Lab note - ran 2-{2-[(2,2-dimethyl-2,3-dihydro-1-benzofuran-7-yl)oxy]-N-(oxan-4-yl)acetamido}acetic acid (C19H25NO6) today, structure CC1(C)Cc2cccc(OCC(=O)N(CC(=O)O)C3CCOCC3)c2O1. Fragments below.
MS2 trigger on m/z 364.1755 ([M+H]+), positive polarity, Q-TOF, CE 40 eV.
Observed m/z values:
strong (>30%): 135.0447 [C8H7O2+] 177.0919 [C11H13O2+]
medium (5-30%): 147.0811 [C10H11O+] 149.0604 [C9H9O2+] 189.0919 [C12H13O2+] 119.0860 [C9H11+] 128.0713 [C6H10NO2+] 159.0809 [C11H11O+] 164.0841 [C10H12O2+] 91.0550 [C7H7+] 88.0399 [C3H6NO2+]
weak (<5%): 85.0653 [C5H9O+] 83.0497 [C5H7O+] 107.0502 [C7H7O+] 161.0973 [C11H13O+] 160.0988 [C7H14NO3+] 131.0859 [C10H11+]
